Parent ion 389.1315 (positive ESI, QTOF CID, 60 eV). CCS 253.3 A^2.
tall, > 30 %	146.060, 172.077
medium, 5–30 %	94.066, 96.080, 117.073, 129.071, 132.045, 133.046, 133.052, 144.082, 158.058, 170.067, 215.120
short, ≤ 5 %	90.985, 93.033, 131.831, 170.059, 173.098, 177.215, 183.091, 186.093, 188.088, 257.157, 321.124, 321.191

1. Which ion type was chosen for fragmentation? [M+Na]+
2. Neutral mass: 366.1416
3. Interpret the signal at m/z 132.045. C8H6NO+
4. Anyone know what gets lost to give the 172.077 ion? C5H7F3N5Na
5. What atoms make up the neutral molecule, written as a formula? C16H17F3N6O
6. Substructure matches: tertiary amine, benzene ring, piperidine, trifluoromethyl
7. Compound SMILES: FC(F)(F)Cn1nnnc1CN1CCCC(c2nc3ccccc3o2)C1
